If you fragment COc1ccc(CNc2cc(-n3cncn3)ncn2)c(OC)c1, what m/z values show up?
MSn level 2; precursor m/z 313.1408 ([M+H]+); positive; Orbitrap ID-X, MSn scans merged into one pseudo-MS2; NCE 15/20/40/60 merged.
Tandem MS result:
moz: [65.0384, 67.0289, 78.0463, 91.0540, 95.0489, 121.0645, 151.0752, 175.0726]
int: [226, 113, 381, 486, 121, 426, 999, 146]
ion: [null, null, "C6H6+", "C7H7+", "C6H7O+", "C8H9O+", "C9H11O2+", "C7H7N6+"]
